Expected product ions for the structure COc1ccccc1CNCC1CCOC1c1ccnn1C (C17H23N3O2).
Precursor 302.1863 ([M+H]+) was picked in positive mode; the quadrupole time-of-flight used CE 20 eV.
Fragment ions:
mz:91.0549; rel:0.09 / mz:93.0704; rel:0.03 / mz:121.0655; rel:1.00 / mz:150.0926; rel:0.08 / mz:153.1032; rel:0.10 / mz:203.1191; rel:0.03 / mz:273.1604; rel:0.30 / mz:302.1868; rel:0.13
